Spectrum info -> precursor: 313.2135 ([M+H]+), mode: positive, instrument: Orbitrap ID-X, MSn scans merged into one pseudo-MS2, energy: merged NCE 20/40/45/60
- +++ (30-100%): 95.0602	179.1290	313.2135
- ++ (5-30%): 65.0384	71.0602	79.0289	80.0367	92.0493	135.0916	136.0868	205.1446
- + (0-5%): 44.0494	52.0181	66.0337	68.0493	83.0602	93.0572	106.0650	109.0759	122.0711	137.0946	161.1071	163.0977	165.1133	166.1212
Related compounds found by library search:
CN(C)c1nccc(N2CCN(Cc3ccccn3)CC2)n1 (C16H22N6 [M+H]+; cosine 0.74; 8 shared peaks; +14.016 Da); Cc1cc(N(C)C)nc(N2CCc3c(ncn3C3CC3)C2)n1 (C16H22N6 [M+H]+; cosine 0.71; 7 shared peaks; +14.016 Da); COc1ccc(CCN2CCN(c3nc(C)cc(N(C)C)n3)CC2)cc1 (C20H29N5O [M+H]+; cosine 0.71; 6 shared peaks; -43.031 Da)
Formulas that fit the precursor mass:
C17H24N6 (-0.1 ppm), C13H29FN2O5 (+0.6 ppm), C16H28N2O4 (+4.2 ppm), C14H30F2N2OS (+4.9 ppm); 8 CHNOPSFCl formulas within 5 ppm
Neutral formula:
C17H24N6
Peak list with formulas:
179.1290 C9H15N4+; 136.0868 C7H10N3+; 95.0602 C5H7N2+
Substructures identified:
tertiary amine, pyridine, piperazine, pyrimidine
In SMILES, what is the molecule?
Cc1cc(N2CCN(Cc3ccncc3)CC2)nc(N(C)C)n1
